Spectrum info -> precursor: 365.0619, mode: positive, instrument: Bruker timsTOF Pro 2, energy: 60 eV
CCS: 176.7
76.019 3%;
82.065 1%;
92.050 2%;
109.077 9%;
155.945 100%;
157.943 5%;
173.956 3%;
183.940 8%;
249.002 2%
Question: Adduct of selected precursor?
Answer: [M+H]+
Question: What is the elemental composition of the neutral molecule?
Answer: C15H17BrN4O2
Question: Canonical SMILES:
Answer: CCc1nc(C2(NC(=O)c3ccc(Br)cn3)CCCC2)no1
